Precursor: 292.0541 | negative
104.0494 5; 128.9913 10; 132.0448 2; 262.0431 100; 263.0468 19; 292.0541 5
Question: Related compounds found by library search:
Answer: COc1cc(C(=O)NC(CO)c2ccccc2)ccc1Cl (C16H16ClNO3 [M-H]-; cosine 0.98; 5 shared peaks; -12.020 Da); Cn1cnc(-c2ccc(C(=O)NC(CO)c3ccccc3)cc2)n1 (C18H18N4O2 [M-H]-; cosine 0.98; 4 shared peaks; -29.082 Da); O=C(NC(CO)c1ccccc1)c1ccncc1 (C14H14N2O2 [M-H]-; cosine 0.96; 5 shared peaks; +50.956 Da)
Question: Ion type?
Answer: [M-H]-
Question: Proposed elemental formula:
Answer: C15H13ClFNO2
Question: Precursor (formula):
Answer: C15H12ClFNO2-
Question: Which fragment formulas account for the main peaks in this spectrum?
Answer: 262.0431 C14H10ClFNO-, 128.9913 C6H3ClF-, 104.0494 C7H6N-
Question: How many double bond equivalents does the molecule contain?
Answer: 9
Question: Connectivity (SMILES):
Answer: O=C(NC(CO)c1ccccc1)c1ccc(F)c(Cl)c1
Question: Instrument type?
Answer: Bruker timsTOF Pro 2
Question: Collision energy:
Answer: 20 eV
Question: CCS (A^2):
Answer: 189.0
